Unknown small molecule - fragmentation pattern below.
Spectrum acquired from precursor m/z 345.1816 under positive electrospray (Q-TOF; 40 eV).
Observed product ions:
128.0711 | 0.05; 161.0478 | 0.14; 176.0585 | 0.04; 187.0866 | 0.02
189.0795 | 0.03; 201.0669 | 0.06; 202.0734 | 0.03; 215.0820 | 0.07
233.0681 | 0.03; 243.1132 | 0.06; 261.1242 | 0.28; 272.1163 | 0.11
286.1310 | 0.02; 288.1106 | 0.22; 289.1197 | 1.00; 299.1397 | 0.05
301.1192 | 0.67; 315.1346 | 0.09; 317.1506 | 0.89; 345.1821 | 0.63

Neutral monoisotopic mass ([M+H]+): 345.1816 - 1.0073 = 344.1743 Da
My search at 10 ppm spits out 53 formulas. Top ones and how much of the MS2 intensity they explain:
C12H24N8O2S +0.1 ppm, 88%
C10H26FN6O4P +1.8 ppm, 88%
C19H24N2O4 +2.1 ppm, 99%
C17H26F2N2OS +2.7 ppm, 86%
C9H22F2N8O4 +3.2 ppm, 92%
Fragment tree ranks C19H24N2O4 first (+2.1 ppm, RDBE 9).
Going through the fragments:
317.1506 C17H21N2O4+, loss of ethylene (C2H4)
301.1192 C16H17N2O4+, loss of C3H8
289.1197 C15H17N2O4+, loss of C4H8
288.1106 C15H16N2O4+, loss of C4H9
261.1242 C14H17N2O3+, loss of C5H8O
Fragment-to-structure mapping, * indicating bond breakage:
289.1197 *Oc1cc2nccc(N3CCC(C(=O)O)CC3)c2cc1O*
288.1106 *Oc1cc2nccc(N3CCC(C(=O)O)CC3)c2cc1O*
Assigned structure CCOc1cc2nccc(N3CCC(C(=O)O)CC3)c2cc1OCC; molecular formula C19H24N2O4.
